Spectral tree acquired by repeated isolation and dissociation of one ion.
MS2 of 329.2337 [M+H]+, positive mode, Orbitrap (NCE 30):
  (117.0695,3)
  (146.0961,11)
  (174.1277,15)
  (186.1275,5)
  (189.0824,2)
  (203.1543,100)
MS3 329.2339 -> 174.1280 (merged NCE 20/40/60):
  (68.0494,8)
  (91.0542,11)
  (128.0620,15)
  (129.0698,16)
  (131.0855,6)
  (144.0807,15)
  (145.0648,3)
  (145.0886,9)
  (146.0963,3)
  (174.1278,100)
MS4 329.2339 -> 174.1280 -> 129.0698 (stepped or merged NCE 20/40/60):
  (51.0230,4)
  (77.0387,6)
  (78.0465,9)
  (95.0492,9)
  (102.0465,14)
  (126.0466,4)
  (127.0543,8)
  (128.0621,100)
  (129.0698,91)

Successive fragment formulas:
C19H29N4O+ -(C7H13N3O)-> C12H16N+ -(C2H7N)-> C10H9+
{"formula": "C19H28N4O", "smiles": "CC(c1nc(C(C)(C)C)no1)N1CC(CN)C(c2ccccc2)C1"}
